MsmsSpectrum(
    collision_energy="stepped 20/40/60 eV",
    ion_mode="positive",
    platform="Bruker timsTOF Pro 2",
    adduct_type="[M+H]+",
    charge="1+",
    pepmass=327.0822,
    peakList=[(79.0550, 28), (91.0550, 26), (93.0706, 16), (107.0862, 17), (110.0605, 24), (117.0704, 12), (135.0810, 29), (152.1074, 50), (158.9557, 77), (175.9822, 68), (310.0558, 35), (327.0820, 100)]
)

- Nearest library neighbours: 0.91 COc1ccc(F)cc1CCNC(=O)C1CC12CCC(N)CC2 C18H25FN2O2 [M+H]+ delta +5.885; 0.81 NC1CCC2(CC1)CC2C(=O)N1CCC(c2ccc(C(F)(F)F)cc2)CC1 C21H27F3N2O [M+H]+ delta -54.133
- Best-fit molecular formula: C13H19BrN4O
- What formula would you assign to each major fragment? 310.0558 C13H17BrN3O+, 175.9822 C4H7BrN3+, 158.9557 C4H4BrN2+, 152.1074 C9H14NO+, 135.0810 C9H11O+
- Which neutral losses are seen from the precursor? H3N (ammonia) to 310.0558
- Functional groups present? amide; primary amine; pyrazole; aryl bromide
- Putative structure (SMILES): NC1CCC2(CC1)CC2C(=O)NCc1[nH]ncc1Br
